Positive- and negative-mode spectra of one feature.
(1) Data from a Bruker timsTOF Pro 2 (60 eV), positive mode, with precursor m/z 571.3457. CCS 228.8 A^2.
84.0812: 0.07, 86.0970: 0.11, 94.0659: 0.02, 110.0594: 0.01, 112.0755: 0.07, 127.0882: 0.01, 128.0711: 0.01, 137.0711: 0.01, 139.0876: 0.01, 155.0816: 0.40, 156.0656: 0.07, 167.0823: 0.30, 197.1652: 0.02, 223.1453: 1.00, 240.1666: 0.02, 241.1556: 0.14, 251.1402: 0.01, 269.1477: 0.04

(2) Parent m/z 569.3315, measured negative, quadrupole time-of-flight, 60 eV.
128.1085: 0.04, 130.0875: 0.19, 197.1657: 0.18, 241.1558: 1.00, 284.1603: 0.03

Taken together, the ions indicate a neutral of 285.1692 from 571.3457 as [2M+H]+; 285.1694 from 569.3315 as [2M-H]-.
{"formula": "C13H23N3O4", "fragments": "from the [2M+H]+ precursor, 241.1556 C12H21N2O3+; 223.1453 C12H19N2O2+; 167.0823 C8H11N2O2+; 155.0816 C7H11N2O2+; 86.0970 C5H12N+", "smiles": "CC(C)CC(NC(=O)C1CCCN(C(N)=O)C1)C(=O)O"}
